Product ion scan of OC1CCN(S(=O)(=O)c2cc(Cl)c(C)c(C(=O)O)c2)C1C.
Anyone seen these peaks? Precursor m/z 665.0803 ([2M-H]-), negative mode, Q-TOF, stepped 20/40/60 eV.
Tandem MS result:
203.987 34
260.016 514
288.047 403
332.037 999
665.077 56
CCS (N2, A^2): 233.9
